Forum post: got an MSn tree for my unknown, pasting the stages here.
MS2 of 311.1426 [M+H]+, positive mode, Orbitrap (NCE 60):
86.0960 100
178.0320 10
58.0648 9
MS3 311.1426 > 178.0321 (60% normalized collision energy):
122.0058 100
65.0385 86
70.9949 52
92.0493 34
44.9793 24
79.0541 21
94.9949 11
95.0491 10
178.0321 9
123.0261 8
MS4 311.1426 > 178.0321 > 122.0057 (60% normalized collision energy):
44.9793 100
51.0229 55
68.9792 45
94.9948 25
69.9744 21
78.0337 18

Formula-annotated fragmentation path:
C15H23N2O3S+ -(C6H15NO2)-> C9H8NOS+ -(C3H4O)-> C6H4NS+
Question: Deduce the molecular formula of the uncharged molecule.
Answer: C15H22N2O3S
Question: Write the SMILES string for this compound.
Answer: CCN(CC)CC(=O)Nc1sc2c(c1C(=O)OC)CCC2
Question: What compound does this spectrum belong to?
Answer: methyl 2-{[(diethylamino)acetyl]amino}-5,6-dihydro-4H-cyclopenta[b]thiophene-3-carboxylate
